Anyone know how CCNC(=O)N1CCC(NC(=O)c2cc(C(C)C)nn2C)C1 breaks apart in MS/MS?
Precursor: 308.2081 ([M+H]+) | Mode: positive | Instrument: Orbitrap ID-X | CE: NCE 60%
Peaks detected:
70.0649; 10 C4H8N+
81.0445; 3 C4H5N2+
83.0601; 4 C4H7N2+
109.0395; 4 C5H5N2O+
150.1027; 5 C8H12N3+
151.0866; 100 C8H11N2O+
